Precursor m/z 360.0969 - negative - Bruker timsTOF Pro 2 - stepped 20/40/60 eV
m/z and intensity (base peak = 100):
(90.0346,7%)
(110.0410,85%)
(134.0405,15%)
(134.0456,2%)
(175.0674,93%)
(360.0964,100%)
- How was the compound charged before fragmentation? [M-H]-
- Best-fit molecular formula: C18H14F3N3O2
- What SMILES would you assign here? Cc1cc(C(=O)Nc2ccc(OC(F)F)cc2)nn1-c1cccc(F)c1
